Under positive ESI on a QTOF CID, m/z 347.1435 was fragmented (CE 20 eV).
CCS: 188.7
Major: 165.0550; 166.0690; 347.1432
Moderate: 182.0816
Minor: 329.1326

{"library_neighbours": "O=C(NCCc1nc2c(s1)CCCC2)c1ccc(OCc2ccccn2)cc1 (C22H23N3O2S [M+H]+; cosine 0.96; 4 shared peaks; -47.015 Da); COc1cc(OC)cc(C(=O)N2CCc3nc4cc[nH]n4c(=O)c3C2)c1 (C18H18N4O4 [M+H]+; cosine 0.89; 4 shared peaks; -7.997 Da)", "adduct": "[M+H]+", "neutral_mass": "346.1351", "candidate_formulas": "C13H25F3N2OS2 (+0.5 ppm), C9H24FN6O3PS (+2.9 ppm), C18H22N2O3S (+3.2 ppm), C15H26N2O3S2 (-6.5 ppm); 77 CHNOPSFCl formulas within 10 ppm", "formula": "C18H22N2O3S", "precursor_ion": "C18H23N2O3S+", "smiles": "COc1ccc(C(=O)NCCc2nc3c(s2)CCCC3)cc1OC"}
